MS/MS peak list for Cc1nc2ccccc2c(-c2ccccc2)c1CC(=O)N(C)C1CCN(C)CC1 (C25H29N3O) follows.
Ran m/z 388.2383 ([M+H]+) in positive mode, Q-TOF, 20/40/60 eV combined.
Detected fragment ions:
dominant: [388.2398 [C25H30N3O+]	232.1129 [C17H14N+]]
intermediate: [260.1086 [C18H14NO+]	98.0966 [C6H12N+]	217.0894 [C16H11N+]	231.1048 [C17H13N+]]
minor: [230.0973 [C17H12N+]	291.1505 [C19H19N2O+]]
Ion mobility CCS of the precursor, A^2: 198.6
